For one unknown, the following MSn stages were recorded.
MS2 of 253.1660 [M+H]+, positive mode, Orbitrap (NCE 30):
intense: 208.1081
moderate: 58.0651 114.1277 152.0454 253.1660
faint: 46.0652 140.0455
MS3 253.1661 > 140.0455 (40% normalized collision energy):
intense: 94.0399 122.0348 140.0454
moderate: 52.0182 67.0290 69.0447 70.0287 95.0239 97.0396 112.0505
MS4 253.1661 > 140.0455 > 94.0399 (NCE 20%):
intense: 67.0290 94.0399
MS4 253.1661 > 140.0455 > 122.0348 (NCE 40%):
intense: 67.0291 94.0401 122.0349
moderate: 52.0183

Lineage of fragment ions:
C12H21N4O2+ -(C7H15N)-> C5H6N3O2+ -(CH2O2)-> C4H4N3+
C12H21N4O2+ -(C7H15N)-> C5H6N3O2+ -(H2O)-> C5H4N3O+
formula: C12H20N4O2
smiles: CN(C)CC(C)(C)CNc1ncc(C(=O)O)cn1
